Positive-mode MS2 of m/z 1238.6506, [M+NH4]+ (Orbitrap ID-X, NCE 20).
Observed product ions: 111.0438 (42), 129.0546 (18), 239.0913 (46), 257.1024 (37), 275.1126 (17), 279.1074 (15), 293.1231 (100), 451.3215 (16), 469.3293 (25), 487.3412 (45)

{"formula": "C59H96O26", "smiles": "CC1OC(OC2C(O)COC(OC3C(C)OC(OC4C(OC(=O)C56CCC(C)(C)CC5C5=CCC7C8(C)CC(O)C(OC9OC(C)C(O)C(O)C9O)C(C)(CO)C8CCC7(C)C5(C)CC6O)OC(C)C(O)C4O)C(O)C3O)C2O)C(O)C(O)C1O", "main_family": "Asteraceae"}
